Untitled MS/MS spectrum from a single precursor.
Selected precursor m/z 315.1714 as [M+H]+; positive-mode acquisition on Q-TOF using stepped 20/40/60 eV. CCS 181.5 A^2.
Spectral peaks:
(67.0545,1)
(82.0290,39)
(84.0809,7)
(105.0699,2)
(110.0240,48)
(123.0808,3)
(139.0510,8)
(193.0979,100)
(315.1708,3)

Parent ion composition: C18H23N2O3+
Major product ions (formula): 193.0979 C10H13N2O2+; 139.0510 C6H7N2O2+; 110.0240 C5H4NO2+; 84.0809 C5H10N+; 82.0290 C4H4NO+
MolecularFormula: C18H22N2O3
Give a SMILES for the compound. Cc1ccc(C)c(OC2CCN(C(=O)c3cc(C)no3)CC2)c1
